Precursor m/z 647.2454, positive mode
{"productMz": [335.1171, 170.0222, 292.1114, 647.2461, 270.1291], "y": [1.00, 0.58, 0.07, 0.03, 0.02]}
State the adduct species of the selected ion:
[2M+Na]+
What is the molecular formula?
C18H17FN2O2
Q: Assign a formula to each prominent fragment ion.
335.1171 C18H17FN2NaO2+; 292.1114 C17H16FNNaO+
In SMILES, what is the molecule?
CC12CC(NC(=O)N1Cc1ccccc1F)c1ccccc1O2
Which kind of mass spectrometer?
Bruker timsTOF Pro 2
CE:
20/40/60 eV combined
CCS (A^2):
240.8
